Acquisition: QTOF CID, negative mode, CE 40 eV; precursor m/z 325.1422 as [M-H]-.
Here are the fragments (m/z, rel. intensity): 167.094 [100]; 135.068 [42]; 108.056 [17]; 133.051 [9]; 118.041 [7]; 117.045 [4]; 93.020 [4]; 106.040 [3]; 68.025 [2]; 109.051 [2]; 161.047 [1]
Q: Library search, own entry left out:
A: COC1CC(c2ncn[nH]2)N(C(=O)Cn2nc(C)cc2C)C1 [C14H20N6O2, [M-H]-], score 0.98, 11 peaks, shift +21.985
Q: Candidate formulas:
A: C16H18N6O2 (+1.1 ppm), C21H20F2O (+3.8 ppm), C24H19F (+7.4 ppm), C11H24FN4O4P (-7.5 ppm); 45 CHNOPSFCl formulas within 10 ppm
Q: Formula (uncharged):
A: C16H18N6O2
Q: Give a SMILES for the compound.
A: COC1CC(c2ncn[nH]2)N(C(=O)Cn2ncc3ccccc32)C1
